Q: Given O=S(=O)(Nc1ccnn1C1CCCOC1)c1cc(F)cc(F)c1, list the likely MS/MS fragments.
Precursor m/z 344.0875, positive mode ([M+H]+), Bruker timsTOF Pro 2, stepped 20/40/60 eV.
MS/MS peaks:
67.0546;16% 83.0479;21% 85.0650;54% 167.0420;5% 167.1057;4% 194.0527;6% 260.0306;32% 344.0884;100%
Collision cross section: 173.1
